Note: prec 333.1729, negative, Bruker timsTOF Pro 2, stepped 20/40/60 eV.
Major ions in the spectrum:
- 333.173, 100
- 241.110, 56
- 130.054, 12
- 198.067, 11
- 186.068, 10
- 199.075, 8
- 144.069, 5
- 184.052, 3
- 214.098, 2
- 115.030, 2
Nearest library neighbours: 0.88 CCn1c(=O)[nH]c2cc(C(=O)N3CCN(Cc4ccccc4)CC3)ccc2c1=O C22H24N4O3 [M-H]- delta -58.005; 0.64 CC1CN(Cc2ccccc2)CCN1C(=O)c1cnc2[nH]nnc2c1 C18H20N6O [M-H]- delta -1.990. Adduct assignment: [M-H]-. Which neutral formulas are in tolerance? C17H23FN4O2 (-1.0 ppm), C20H22N4O (+2.4 ppm), C12H26F4N4S (-3.8 ppm), C16H28ClFN2O2 (-6.5 ppm), C13H19FN10 (+7.1 ppm); 31 CHNOPSFCl formulas within 10 ppm. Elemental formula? C20H22N4O. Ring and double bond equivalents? 12. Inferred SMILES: Cc1nc2cc(C(=O)N3CCN(Cc4ccccc4)CC3)ccc2[nH]1. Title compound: 5-(4-benzylpiperazine-1-carbonyl)-2-methyl-1H-1,3-benzodiazole.
